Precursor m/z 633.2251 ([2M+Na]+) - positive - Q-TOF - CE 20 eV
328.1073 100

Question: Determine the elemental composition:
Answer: C15H16FN3O3
Question: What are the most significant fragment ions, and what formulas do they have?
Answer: 328.1073 C15H16FN3NaO3+
